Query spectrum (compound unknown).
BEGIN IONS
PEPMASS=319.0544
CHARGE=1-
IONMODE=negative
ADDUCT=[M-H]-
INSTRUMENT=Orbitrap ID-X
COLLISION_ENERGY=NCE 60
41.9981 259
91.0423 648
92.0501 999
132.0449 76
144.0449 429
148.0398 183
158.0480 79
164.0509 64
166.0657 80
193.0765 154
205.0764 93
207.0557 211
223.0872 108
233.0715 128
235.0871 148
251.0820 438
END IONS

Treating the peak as [M-H]- leaves a neutral of 319.0544 + 1.0073 = 320.0617 Da.
Mass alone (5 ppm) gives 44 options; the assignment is C15H13FN2O3S, error -4.4 ppm, RDBE 10.
Going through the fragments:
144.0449 C9H6NO-, loss of C6H6FNO2S
132.0449 C8H6NO-, loss of C7H6FNO2S
92.0501 C6H6N-, loss of C9H6FNO3S
91.0423 C6H5N-, loss of C9H7FNO3S
41.9981 CNO-, loss of C14H12FNO2S; cyanate
Q: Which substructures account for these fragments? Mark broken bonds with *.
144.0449 *c1cc2c(cc1*)NC(=O)CC2
92.0501 *Nc1ccccc1
91.0423 *Nc1ccccc1
Everything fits O=C1CCc2cc(S(=O)(=O)Nc3ccccc3)c(F)cc2N1, a C15H13FN2O3S molecule.
